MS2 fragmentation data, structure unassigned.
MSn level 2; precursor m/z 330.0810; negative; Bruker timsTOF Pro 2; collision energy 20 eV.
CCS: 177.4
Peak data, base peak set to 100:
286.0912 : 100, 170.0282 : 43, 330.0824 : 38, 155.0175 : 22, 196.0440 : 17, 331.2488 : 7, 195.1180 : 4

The [M-H]- assignment implies a neutral mass of 330.0810 + 1.0073 = 331.0883 Da.
Formula: C17H17NO4S, +1.4 ppm, RDBE 10 (one of 67 candidates at 10 ppm).
Peak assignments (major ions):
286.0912 C16H16NO2S-, loss of carbon dioxide (CO2)
196.0440 C9H10NO2S-, loss of C8H6O2
170.0282 C7H8NO2S-, loss of C10H8O2
155.0175 C7H7O2S-, loss of C10H9NO2
Putative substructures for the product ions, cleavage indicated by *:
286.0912 *c1cc(S(=O)(=O)NCC2Cc3ccccc32)ccc1C
196.0440 *S(=O)(=O)NCC1Cc2ccccc21
170.0282 *NS(=O)(=O)c1ccc(C)c(*)c1
155.0175 *c1cc(S(*)(=O)=O)ccc1C
What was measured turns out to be C1(CNS(=O)(=O)c2ccc(C)c(C(=O)O)c2)Cc2ccccc21, i.e. C17H17NO4S.
